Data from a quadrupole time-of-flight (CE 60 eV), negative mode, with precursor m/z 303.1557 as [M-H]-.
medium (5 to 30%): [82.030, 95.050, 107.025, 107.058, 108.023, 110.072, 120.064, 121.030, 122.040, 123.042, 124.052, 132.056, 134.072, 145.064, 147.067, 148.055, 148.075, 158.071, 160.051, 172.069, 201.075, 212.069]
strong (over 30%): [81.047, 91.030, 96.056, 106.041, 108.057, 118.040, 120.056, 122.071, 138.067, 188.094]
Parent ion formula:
C14H19N6O2-
Which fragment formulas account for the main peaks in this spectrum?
108.057 C5H6N3-, 106.041 C5H4N3-, 81.047 C4H5N2-
How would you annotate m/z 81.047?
C4H5N2-
Which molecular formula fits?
C14H20N6O2
Putative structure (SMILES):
COc1cc(C)nc(N2CC(OC)CC2c2nc(C)n[nH]2)n1
Which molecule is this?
4-methoxy-2-[(2S,4R)-4-methoxy-2-(3-methyl-1H-1,2,4-triazol-5-yl)pyrrolidin-1-yl]-6-methylpyrimidine
